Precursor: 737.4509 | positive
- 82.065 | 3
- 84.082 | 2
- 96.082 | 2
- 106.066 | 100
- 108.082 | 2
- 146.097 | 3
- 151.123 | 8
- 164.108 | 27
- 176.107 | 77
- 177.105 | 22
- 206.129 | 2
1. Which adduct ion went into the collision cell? [2M+H]+
2. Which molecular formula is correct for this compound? C21H28N4O2
3. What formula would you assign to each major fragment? 176.107 C11H14NO+, 164.108 C10H14NO+, 151.123 C9H15N2+, 106.066 C7H8N+, 82.065 C5H8N+
4. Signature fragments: 84.082 = tetrahydropyridinium (piperidine type)
5. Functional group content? amide; urea; benzene ring; piperidine
6. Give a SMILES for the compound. CC(C)C(=O)Nc1ccc(CNC(=O)N2CCC(n3cccc3)CC2)cc1
7. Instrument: Bruker timsTOF Pro 2
8. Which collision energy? 60 eV
9. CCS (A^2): 276.3
